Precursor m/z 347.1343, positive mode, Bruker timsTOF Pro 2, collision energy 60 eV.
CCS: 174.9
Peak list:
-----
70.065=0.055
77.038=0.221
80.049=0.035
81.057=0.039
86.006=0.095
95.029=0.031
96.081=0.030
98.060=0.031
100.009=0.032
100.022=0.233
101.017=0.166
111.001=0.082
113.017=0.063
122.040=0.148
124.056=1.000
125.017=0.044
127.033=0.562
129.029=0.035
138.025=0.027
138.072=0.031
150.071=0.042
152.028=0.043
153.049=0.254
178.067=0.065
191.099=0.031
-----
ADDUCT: [M+H]+
FORMULA: C17H19FN4OS
SMILES: O=C1C(N2CCN(c3nccs3)CC2)CCN1c1ccccc1F
